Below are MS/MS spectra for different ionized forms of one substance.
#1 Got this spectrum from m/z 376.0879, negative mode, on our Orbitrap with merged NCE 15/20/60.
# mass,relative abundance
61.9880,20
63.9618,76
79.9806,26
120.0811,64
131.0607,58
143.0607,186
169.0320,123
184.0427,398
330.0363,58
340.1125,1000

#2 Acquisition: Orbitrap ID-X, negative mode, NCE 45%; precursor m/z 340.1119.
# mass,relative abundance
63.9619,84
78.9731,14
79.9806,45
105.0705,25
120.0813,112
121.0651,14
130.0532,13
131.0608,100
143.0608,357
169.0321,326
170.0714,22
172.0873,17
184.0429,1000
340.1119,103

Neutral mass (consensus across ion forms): 341.1185 from 376.0879 as [M+Cl]-; 341.1192 from 340.1119 as [M-H]-
Formula: C18H19N3O2S
Fragments: from the [M-H]- precursor, 184.0429 C8H10NO2S-, 169.0321 C8H9O2S-, 143.0608 C9H7N2-, 131.0608 C8H7N2-, 63.9619 O2S-
Smiles: c1(C2CN(S(=O)(=O)c3cc(C)ccc3C)C2)nc2ccccc2[nH]1
